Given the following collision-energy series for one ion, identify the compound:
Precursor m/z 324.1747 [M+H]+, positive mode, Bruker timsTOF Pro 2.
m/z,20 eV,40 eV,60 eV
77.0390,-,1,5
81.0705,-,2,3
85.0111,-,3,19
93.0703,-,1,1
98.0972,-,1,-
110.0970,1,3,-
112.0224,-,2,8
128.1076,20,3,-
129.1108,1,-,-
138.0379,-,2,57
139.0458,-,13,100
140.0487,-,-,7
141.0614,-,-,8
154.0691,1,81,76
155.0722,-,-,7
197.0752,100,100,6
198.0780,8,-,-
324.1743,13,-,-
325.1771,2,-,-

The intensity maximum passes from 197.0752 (C9H13N2OS+) at low energy to 139.0458 (C7H9NS+) at high energy.
- MS2 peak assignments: 197.0752 C9H13N2OS+; 154.0691 C8H12NS+; 139.0458 C7H9NS+; 138.0379 C7H8NS+; 128.1076 C7H14NO+
- Neutral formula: C16H25N3O2S
- Deduced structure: CC(C)c1nc(CCNC(=O)N2CCC3(CCO3)CC2)cs1
